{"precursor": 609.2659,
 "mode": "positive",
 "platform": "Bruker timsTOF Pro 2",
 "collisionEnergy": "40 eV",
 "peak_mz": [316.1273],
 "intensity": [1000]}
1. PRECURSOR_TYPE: [2M+Na]+
2. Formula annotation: C14H19N3O4
3. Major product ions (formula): 316.1273 C14H19N3NaO4+
4. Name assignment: 5-[(oxan-4-yloxy)methyl]-3-(2-propyl-1,3-oxazol-4-yl)-1,2,4-oxadiazole
5. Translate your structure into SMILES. CCCc1nc(-c2noc(COC3CCOCC3)n2)co1
